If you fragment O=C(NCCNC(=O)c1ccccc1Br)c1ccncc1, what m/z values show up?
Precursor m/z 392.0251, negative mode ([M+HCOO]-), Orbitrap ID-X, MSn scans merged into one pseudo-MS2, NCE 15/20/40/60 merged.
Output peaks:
(41.9983, 41)
(44.9979, 5)
(78.9187, 65)
(121.0408, 4)
(190.0621, 17)
(197.9558, 4)
(269.9883, 3)
(346.0197, 100)
